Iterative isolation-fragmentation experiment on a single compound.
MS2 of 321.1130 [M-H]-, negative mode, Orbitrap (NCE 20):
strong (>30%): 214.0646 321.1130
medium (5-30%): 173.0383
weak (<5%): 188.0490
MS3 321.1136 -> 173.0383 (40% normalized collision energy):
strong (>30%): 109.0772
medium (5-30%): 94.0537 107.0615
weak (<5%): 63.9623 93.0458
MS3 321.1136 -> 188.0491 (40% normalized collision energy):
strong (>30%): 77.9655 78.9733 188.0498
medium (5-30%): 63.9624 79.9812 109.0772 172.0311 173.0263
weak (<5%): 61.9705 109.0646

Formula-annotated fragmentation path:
C13H17N6O2S- -(C7H8N4)-> C6H9N2O2S-
C13H17N6O2S- -(C7H7N3)-> C6H10N3O2S-
- Molecular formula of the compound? C13H18N6O2S
- Deduced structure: Cc1nn(C)c(C)c1S(=O)(=O)NC1CN(c2cnccn2)C1
